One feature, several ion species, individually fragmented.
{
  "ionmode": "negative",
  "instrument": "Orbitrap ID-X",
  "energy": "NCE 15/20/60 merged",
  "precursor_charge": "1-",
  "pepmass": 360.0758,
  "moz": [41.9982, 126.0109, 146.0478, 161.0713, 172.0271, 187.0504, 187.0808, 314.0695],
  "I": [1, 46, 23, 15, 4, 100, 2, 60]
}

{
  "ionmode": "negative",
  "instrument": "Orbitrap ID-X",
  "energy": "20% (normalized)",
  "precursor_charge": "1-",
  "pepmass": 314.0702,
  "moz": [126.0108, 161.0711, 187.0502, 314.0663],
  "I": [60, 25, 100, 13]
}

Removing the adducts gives 315.0776 from 360.0758 as [M+HCOO]-, 315.0775 from 314.0702 as [M-H]-.
{"formula": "C16H14ClN3O2", "fragments": "from the [M+HCOO]- precursor, 314.0695 C16H13ClN3O2-; 187.0504 C10H7N2O2-; 161.0713 C9H9N2O-; 126.0109 C6H5ClN-", "smiles": "CN1C(=O)Cc2cc(NC(=O)Nc3cccc(Cl)c3)ccc21"}
